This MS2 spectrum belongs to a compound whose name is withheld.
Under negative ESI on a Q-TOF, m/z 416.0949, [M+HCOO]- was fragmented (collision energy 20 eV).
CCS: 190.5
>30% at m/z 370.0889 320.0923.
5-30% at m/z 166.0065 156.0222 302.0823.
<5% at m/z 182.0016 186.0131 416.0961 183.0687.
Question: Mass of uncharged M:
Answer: 371.0961
Question: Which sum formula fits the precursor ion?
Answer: C16H17ClF2N5O4-
Question: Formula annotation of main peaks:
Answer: 370.0889 C15H15ClF2N5O2-; 320.0923 C14H15ClN5O2-; 182.0016 C8H5ClNO2-; 166.0065 C8H5ClNO-; 156.0222 C7H7ClNO-
Question: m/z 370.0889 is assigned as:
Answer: C15H15ClF2N5O2-
Question: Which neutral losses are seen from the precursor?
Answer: CH2O2 (formic acid from the adduct) to 370.0889
Question: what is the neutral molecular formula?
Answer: C15H16ClF2N5O2
Question: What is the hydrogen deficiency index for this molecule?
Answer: 9
Question: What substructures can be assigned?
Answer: urea, benzene ring, aryl chloride
Question: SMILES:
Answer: O=C(NCc1cc(Cl)ccc1OC(F)F)NC1CCc2ncnn2C1
